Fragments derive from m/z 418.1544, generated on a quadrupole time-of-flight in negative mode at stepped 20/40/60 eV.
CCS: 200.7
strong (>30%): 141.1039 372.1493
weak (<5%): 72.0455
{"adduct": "[M+HCOO]-", "neutral_mass": "373.1557", "formula": "C20H24ClN3O2", "smiles": "CNC(=O)C1CCCN(C(=O)NC(C)c2ccc(Cl)c3ccccc23)C1"}
